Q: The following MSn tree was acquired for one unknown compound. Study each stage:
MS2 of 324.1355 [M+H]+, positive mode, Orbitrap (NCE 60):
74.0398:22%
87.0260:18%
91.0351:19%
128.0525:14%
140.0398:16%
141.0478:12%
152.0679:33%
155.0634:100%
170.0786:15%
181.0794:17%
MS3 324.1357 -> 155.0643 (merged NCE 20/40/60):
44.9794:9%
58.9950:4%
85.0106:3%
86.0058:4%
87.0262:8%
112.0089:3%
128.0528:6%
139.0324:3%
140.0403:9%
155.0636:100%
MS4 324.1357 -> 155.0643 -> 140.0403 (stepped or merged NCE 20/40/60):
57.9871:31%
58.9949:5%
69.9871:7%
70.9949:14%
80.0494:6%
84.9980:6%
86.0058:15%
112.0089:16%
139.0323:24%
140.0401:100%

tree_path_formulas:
C13H21F3N3OS+ -(C6H10F3NO)-> C7H11N2S+ -(CH3)-> C6H8N2S+
FORMULA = C13H20F3N3OS
SMILES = CCc1cnc(N2CCN(CC(C)(O)C(F)(F)F)CC2)s1
